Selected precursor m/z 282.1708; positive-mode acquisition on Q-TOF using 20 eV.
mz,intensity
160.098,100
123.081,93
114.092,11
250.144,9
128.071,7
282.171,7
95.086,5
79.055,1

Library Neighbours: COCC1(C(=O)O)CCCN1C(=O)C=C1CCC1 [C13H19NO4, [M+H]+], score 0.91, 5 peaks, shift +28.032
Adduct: [M+H]+
Neutral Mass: 281.1627
Formula: C15H23NO4
Fragments: 160.098 C7H14NO3+, 123.081 C8H11O+, 114.092 C6H12NO+
Name: 1-(2-cyclohexylideneacetyl)-2-(methoxymethyl)pyrrolidine-2-carboxylic acid
Smiles: COCC1(C(=O)O)CCCN1C(=O)C=C1CCCCC1
